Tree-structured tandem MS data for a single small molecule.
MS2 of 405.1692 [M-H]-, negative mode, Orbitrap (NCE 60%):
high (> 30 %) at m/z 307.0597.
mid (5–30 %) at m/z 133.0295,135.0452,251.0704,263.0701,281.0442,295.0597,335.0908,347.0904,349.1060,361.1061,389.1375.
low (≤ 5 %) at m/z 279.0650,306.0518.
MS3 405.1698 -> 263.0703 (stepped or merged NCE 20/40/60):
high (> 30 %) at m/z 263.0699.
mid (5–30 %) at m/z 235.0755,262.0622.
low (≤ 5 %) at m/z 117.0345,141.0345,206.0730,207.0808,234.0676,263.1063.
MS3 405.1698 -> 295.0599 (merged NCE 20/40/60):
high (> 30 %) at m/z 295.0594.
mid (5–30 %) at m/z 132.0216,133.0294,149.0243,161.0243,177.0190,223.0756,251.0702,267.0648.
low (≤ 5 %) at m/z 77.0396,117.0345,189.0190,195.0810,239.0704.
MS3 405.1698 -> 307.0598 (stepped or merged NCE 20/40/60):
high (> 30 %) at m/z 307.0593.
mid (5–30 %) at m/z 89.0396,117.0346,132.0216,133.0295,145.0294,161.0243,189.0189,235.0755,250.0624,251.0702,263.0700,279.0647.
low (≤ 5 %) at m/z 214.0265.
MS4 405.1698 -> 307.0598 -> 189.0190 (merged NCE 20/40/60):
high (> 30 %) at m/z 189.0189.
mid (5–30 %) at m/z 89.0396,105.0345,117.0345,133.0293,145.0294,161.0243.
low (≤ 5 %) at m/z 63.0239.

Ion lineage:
C25H25O5- -(C8H14O2)-> C17H11O3-
C25H25O5- -(C8H14)-> C17H11O5-
Composition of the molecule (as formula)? C25H26O5
Class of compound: Isoflavans
In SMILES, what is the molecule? CC(C)=CCc1c(O)c(CC=C(C)C)c2occ(-c3ccc(O)cc3)c(=O)c2c1O
Q: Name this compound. 6,8-diprenylgenistein
